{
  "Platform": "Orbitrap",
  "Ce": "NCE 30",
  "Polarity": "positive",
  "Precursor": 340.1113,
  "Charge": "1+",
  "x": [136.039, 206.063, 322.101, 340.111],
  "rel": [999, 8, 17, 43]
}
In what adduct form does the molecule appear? [M+H]+. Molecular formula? C18H17N3O2S. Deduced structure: c1(=O)ccc(C(=O)Nc2nc(-c3ccc(C)cc3)c(C)s2)cn1C.
